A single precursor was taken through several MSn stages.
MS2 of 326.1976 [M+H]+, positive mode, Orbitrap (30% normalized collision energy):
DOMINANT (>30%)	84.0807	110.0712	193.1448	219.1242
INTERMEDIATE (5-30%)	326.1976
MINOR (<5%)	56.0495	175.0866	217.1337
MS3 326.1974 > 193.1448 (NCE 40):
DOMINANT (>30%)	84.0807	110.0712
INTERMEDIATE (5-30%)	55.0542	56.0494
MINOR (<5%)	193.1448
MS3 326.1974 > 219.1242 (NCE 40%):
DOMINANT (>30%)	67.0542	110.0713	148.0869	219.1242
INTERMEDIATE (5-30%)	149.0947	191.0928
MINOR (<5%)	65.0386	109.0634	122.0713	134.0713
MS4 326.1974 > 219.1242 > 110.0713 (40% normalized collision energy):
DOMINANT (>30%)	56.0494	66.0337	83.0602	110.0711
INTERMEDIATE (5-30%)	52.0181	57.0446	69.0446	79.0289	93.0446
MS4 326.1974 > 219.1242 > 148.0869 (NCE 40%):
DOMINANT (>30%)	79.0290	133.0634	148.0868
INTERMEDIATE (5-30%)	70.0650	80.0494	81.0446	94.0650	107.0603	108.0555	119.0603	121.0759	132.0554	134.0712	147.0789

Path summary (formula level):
C18H24N5O+ -(C8H7NO)-> C10H17N4+
C18H24N5O+ -(C7H9N)-> C11H15N4O+ -(C6H7NO)-> C5H8N3+
C18H24N5O+ -(C7H9N)-> C11H15N4O+ -(C3H5NO)-> C8H10N3+
Q: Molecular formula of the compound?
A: C18H23N5O
Q: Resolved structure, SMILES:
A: c1cccc(NC(=O)N2CCC(N(C)c3ccncn3)CC2)c1C
